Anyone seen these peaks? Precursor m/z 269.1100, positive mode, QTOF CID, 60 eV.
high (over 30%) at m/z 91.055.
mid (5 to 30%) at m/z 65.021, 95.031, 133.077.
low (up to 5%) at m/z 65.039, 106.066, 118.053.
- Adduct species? [M+H]+
- m/z 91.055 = C7H7+
- The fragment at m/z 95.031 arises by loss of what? C10H10N2O
- MolecularFormula: C13H14F2N2O2
- Output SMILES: Cc1ccc(-c2noc(CCOCC(F)F)n2)cc1
